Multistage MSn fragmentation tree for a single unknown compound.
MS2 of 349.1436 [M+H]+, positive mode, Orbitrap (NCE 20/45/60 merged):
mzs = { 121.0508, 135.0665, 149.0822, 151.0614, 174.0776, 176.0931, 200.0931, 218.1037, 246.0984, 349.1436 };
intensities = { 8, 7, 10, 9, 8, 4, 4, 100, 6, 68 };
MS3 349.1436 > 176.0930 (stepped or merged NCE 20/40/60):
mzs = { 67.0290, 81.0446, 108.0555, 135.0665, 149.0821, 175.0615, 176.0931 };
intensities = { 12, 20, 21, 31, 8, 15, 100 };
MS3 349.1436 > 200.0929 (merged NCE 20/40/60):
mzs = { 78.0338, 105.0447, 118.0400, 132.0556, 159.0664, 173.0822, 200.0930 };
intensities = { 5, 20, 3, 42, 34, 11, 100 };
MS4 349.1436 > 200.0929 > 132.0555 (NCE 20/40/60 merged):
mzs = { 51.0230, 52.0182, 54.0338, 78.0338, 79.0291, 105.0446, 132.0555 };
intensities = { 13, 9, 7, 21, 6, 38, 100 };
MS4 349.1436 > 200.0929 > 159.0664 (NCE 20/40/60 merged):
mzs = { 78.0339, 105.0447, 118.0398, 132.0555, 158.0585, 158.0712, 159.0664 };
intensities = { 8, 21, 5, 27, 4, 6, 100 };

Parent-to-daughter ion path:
C15H21N6O2S+ -(C7H11NO2S)-> C8H10N5+
C15H21N6O2S+ -(C5H11NO2S)-> C10H10N5+ -(C2H3N)-> C8H7N4+
{"formula": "C15H20N6O2S", "smiles": "C1COC(C(=O)N2CCSCC2)CN1c1nccn2c(C)nnc12"}
